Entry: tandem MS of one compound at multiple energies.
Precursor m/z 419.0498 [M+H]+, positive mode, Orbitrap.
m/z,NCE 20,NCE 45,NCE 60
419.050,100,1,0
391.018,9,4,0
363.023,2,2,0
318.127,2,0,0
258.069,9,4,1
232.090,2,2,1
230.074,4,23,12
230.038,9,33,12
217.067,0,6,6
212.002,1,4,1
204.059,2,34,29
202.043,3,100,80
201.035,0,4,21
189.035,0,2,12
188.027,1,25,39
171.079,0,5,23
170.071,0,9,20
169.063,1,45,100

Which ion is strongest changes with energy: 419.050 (C19H17Cl2N4OS+) at the low end, 169.063 (C10H7N3+) at the high end.
Question: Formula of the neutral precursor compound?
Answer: C19H16Cl2N4OS
Question: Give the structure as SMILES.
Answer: N#Cc1cc2c(nc1SCC(=O)Nc1cc(Cl)ccc1Cl)C1CCN2CC1
